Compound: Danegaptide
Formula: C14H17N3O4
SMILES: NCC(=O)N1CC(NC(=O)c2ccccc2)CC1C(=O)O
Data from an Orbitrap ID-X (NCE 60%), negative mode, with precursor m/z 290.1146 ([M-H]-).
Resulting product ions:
# major [above 30% of base peak]
41.9982
# moderate [5-30%]
119.0498, 120.0451, 73.0403, 189.1030, 111.0560, 160.0766
# minor [below 5%]
87.0561, 187.0874
